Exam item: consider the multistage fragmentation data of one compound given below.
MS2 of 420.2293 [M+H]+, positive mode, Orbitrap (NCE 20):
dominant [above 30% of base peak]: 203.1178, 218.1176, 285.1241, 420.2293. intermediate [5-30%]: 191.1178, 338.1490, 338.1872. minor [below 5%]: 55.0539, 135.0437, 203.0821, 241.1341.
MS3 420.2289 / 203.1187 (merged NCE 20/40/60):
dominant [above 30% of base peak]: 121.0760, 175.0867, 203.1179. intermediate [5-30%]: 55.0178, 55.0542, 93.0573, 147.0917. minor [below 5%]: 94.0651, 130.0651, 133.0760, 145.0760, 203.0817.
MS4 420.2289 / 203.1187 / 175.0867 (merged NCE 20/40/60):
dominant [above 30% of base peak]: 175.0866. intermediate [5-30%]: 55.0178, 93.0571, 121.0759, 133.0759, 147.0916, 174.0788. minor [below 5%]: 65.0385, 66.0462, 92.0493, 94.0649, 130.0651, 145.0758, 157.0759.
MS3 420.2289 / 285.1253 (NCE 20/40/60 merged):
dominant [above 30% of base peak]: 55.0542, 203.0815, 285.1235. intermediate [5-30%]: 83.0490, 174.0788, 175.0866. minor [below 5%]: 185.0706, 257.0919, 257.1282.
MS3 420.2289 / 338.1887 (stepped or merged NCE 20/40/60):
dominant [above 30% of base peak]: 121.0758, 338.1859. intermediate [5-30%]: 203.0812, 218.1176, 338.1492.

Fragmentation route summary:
C25H30N3O3+, minus C13H15NO2 gives C12H15N2O+, minus C2H4 gives C10H11N2O+
C25H30N3O3+, minus C9H13N gives C16H17N2O3+
- What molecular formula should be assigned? C25H29N3O3
- Predicted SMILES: CC(C)c1ccc(NC(=O)C2CC(=O)N(c3cccc(NC(=O)C4CCC4)c3)C2)cc1
- Common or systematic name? 1-(3-CYCLOBUTANEAMIDOPHENYL)-5-OXO-N-[4-(PROPAN-2-YL)PHENYL]PYRROLIDINE-3-CARBOXAMIDE
